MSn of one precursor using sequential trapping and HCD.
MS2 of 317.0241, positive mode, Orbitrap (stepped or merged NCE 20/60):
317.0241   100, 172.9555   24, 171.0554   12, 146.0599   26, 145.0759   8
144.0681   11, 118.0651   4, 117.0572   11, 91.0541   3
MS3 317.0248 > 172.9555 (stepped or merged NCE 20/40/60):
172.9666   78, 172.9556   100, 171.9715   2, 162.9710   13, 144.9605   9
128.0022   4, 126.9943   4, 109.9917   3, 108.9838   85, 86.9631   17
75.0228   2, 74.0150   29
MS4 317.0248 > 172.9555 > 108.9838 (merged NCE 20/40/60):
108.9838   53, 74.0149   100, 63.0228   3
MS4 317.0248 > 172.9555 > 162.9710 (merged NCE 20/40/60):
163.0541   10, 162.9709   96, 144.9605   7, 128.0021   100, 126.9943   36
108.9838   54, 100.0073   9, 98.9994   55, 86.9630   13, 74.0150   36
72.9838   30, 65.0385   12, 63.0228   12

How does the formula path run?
C16H11Cl2N2O+ -(C9H8N2)-> C7H3Cl2O+ -(CHClO)-> C6H2Cl+
1. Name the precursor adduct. [M+H]+
2. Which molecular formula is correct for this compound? C16H10Cl2N2O
3. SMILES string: O=C(Nc1cnc2ccccc2c1)c1ccc(Cl)c(Cl)c1
